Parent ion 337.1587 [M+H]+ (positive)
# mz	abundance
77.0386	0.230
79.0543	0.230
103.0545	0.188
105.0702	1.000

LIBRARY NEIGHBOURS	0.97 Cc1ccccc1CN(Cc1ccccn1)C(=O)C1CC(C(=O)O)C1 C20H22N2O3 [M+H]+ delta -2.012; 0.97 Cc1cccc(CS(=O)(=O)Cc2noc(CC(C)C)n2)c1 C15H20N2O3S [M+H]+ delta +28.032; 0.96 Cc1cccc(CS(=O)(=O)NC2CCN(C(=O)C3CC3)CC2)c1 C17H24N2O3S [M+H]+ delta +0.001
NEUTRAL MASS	336.1508
FORMULA	C17H24N2O3S
FRAGMENTS	105.0702 C8H9+, 103.0545 C8H7+, 79.0543 C6H7+, 77.0386 C6H5+
DIAGNOSTIC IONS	77.0386 = phenyl
SMILES	Cc1cccc(CN2CCN(C(=O)C3CCS(=O)(=O)C3)CC2)c1
INSTRUMENT	Bruker timsTOF Pro 2
COLLISION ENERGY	60 eV
CCS	172.3
